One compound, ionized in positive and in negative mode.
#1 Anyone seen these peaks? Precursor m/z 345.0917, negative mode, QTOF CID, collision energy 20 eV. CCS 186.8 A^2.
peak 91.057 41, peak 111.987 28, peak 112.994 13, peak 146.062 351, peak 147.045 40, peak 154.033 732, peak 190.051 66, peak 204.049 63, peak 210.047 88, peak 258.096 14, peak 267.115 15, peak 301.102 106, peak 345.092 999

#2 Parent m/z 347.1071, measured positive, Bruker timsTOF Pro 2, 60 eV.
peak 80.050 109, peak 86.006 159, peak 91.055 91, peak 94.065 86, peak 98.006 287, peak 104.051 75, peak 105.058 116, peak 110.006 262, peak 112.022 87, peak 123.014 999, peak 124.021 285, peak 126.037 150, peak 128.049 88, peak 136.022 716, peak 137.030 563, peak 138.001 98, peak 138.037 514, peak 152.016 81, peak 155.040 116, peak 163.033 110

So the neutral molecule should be 346.0990 from 345.0917 as [M-H]-; 346.0998 from 347.1071 as [M+H]+.
Formula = C17H18N2O4S
Fragments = from the [M-H]- precursor, 301.102 C16H17N2O2S-, 210.047 C9H10N2O2S-, 190.051 C10H8NO3-, 154.033 C7H8NOS-, 146.062 C9H8NO-
Smiles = O=C(NC(Cc1ccccc1)C(=O)O)c1cnc(C2CCCO2)s1
